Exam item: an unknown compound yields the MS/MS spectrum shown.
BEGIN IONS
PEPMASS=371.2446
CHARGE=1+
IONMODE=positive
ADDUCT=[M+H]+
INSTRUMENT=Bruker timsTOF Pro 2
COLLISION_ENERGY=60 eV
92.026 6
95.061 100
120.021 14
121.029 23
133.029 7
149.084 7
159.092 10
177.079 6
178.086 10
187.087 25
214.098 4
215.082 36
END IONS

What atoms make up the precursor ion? C21H31N4O2+
MolecularFormula: C21H30N4O2
Any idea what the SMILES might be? CC1CCCCN1CCCNC(=O)c1ccc(OCc2nccn2C)cc1
What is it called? 4-[(1-methyl-1H-imidazol-2-yl)methoxy]-N-[3-(2-methylpiperidin-1-yl)propyl]benzamide
